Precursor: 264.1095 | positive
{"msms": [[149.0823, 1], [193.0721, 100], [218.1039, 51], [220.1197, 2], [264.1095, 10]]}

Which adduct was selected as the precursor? [M+H]+. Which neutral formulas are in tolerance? C11H13N5O3 (+1.5 ppm), C6H16F3N5OS (-2.1 ppm), C9H15F2N5S (+2.3 ppm), C8H14FN5O4 (-2.9 ppm), C9H18N3O4P (-4.8 ppm); 8 CHNOPSFCl formulas within 5 ppm. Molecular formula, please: C11H13N5O3. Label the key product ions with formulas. 218.1039 C10H12N5O+. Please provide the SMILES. c1(C)cc(C)nc2nc(C(=O)N(C)CC(=O)O)nn12. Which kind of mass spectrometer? Orbitrap ID-X. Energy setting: NCE 30.
